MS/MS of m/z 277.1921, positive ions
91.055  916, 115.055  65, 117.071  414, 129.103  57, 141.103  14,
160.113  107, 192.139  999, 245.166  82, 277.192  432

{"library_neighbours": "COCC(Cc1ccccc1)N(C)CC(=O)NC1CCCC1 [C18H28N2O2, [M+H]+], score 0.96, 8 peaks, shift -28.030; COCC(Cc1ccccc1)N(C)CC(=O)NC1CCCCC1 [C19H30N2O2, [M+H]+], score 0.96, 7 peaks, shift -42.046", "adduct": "[M+H]+", "neutral_mass": "276.1838", "formula": "C16H24N2O2", "fragments": "192.139 C12H18NO+, 117.071 C9H9+, 91.055 C7H7+", "rdbe": "6", "groups": "amide, methoxy, tertiary amine, benzene ring", "smiles": "COCC(Cc1ccccc1)N(C)CC(=O)NC1CC1", "instrument": "Bruker timsTOF Pro 2", "collision_energy": "stepped 20/40/60 eV", "ccs": "165.3"}
